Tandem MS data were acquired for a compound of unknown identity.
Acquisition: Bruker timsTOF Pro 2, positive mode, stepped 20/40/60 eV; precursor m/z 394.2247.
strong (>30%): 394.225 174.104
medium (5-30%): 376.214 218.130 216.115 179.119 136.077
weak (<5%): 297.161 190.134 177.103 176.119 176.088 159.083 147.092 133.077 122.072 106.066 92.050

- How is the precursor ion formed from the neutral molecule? [M+H]+
- Anyone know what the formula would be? C22H27N5O2
- Any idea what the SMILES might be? Cc1cc2nc(C)c(CCC(=O)N3CCN(c4ccccc4O)CC3)c(C)n2n1
